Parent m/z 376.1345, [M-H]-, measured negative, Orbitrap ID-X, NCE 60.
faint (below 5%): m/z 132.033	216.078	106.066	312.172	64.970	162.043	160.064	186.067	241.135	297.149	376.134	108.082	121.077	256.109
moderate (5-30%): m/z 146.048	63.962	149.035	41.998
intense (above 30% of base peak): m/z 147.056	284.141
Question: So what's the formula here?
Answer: C18H23N3O4S
Question: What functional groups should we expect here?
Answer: amide; benzene ring; imidazole
Question: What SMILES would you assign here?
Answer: Cn1c(=O)[nH]c2ccc(C(=O)N3CCS(=O)(=O)C4(CCCCC4)C3)cc21
